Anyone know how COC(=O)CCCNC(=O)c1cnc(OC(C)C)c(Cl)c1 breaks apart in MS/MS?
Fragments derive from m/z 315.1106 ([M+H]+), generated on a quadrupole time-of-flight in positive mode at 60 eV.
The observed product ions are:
**intense, >30%** 72.9839, 127.9902 [C5H3ClNO+], 155.9853 [C6H3ClNO2+]
**moderate, 5-30%** 99.9949 [C4H3ClN+]
**faint, <5%** 92.9972 [C5HO2+], 100.9790
CCS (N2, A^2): 177.7
